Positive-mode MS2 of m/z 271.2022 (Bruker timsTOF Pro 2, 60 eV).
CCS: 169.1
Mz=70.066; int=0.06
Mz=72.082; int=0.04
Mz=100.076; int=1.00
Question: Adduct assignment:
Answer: [M+H]+
Question: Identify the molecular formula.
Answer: C14H26N2O3
Question: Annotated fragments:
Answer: 100.076 C5H10NO+; 72.082 C4H10N+; 70.066 C4H8N+
Question: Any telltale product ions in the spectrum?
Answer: 100.076 = methylene-morpholinium
Question: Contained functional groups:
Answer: amide, tertiary amine, morpholine
Question: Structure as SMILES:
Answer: CC(C)C1OCCC1CNC(=O)CN1CCOCC1
